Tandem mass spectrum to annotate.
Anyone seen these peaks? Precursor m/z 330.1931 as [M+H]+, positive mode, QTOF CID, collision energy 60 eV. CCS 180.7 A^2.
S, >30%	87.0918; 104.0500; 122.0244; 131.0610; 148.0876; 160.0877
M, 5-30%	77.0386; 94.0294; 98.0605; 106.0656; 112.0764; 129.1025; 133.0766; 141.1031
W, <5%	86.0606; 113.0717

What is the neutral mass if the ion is [M+H]+? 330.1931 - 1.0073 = 329.1858 Da.
Q: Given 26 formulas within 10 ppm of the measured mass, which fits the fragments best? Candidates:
C17H23N5O2 +2.0 ppm, 100%
C12H21F2N9 -9.0 ppm, 78%
C15H22F3N5 +9.4 ppm, 78%
m/z 122.0244 unexplained by C12H21F2N9; explained by C17H23N5O2 as C6H4NO2+.
Preferred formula C17H23N5O2 -- +2.0 ppm, RDBE 9, strongest fragment support.
Taking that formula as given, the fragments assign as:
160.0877 C9H10N3+, loss of C8H14N2O2
148.0876 C8H10N3+, loss of C9H14N2O2
131.0610 C8H7N2+, loss of C9H17N3O2
122.0244 C6H4NO2+, loss of C11H20N4
104.0500 C7H6N+, loss of C10H18N4O2
94.0294 C5H4NO+, loss of C12H20N4O
87.0918 C4H11N2+, loss of C13H13N3O2
Compound: 2-{[3-(4-acetylpiperazin-1-yl)-3-oxopropyl]amino}-4,6-dimethylpyridine-3-carbonitrile. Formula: C17H23N5O2. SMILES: CC(=O)N1CCN(C(=O)CCNc2nc(C)cc(C)c2C#N)CC1.
